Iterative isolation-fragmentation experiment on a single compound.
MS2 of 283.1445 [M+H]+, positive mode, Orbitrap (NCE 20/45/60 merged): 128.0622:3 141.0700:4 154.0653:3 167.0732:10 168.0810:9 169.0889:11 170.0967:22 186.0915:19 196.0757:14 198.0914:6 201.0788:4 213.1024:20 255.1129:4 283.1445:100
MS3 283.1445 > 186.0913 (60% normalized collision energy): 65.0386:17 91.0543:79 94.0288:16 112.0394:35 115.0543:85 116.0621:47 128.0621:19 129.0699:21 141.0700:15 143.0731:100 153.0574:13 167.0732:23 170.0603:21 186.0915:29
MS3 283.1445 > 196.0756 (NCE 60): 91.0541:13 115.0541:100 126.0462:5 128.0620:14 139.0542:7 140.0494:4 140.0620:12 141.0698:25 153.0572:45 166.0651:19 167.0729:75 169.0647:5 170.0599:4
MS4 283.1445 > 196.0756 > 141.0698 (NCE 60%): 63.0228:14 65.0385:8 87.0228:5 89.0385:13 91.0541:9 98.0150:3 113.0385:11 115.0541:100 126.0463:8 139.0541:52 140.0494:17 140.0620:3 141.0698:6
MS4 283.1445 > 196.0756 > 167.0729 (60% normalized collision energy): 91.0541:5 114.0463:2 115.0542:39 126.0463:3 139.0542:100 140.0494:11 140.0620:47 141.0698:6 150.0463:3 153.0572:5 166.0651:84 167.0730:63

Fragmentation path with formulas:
C17H19N2O2+ -(C4H9NO)-> C13H10NO+ -(C2HNO)-> C11H9+
C17H19N2O2+ -(C4H9NO)-> C13H10NO+ -(CHO)-> C12H9N+
Formula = C17H18N2O2
Smiles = Cc1cccc(-c2cncc(C(=O)NC3CCOC3)c2)c1
Name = 5-(3-methylphenyl)-N-(oxolan-3-yl)pyridine-3-carboxamide
